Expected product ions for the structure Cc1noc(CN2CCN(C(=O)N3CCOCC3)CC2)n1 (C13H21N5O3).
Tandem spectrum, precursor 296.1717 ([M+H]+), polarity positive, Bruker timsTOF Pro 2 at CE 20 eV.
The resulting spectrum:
114.0553:8 168.0774:13 209.1037:3 212.1402:100 296.1715:11
